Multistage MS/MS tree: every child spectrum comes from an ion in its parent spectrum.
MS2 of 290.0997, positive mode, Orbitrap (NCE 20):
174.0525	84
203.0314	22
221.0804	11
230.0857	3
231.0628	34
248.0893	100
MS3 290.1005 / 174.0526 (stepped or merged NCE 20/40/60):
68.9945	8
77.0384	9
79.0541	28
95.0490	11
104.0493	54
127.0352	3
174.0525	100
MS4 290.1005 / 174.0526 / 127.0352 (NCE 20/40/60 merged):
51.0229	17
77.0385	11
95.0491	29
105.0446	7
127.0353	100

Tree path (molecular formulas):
C13H15F3NO3+, minus C5H8O3 gives C8H7F3N+, minus CH2FN gives C7H5F2+
{"adduct": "[M+H]+", "formula": "C13H14F3NO3", "smiles": "CCOC(=O)C(NC(C)=O)(c1ccccc1)C(F)(F)F"}
